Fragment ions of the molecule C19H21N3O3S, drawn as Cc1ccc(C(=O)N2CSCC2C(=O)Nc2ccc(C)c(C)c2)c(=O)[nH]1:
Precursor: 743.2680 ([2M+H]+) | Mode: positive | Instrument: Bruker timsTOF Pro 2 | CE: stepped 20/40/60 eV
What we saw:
strong (>30%): 136.0399 223.0538 251.0491
weak (<5%): 154.0526
CCS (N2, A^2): 257.0
